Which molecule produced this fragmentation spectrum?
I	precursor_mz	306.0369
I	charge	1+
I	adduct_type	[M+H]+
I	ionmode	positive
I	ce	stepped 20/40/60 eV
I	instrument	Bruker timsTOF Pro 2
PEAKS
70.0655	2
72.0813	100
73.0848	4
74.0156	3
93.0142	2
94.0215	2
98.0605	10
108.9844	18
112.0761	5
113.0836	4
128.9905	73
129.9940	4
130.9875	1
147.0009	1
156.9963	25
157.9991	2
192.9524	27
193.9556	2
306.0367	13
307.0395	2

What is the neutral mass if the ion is [M+H]+? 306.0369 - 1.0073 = 305.0296 Da.
Elemental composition C12H13ClFNO3S (+2.5 ppm, RDBE 6), picked from 68 formulas within 10 ppm.
Fragment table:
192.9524 C6H3ClFO2S+, loss of C6H11NO
156.9963 C6H5O3S+, loss of C6H9ClFN
128.9905 C6H3ClF+, loss of C6H11NO3S
113.0836 C6H11NO+, loss of C6H3ClFO2S
112.0761 C6H10NO+, loss of C6H4ClFO2S
108.9844 C6H2Cl+, loss of C6H12FNO3S
98.0605 C5H8NO+, loss of C7H6ClFO2S
72.0813 C4H10N+, loss of C8H4ClFO3S
Annotated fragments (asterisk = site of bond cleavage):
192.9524 *S(=O)(=O)c1ccc(F)c(Cl)c1
128.9905 *c1ccc(F)c(Cl)c1
113.0836 *CC(=O)N(C)C1CC1
112.0761 *CC(=O)N(C)C1CC1
Formula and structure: C12H13ClFNO3S; CN(C(=O)CS(=O)(=O)c1ccc(F)c(Cl)c1)C1CC1
